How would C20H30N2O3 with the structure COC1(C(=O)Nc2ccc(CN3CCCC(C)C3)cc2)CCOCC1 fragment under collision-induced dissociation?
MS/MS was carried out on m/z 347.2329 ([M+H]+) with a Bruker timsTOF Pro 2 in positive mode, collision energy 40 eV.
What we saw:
[85.0656, 25] C5H9O+
[106.0657, 100] C7H8N+
[115.0760, 95] C6H11O2+
[118.0656, 6] C8H8N+
[186.0919, 6] C12H12NO+
[188.1076, 14] C12H14NO+
Ion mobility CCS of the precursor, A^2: 198.1
